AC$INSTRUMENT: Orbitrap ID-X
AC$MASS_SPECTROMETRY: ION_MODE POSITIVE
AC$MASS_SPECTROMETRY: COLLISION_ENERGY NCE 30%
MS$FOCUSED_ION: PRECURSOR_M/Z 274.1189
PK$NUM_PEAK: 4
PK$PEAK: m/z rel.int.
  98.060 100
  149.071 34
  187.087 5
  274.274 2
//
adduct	[M+H]+
neutral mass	273.1113
formula	C14H15N3O3
smiles	CN1C(=O)CCC(N2Cc3c(N)cccc3C2=O)C1=O
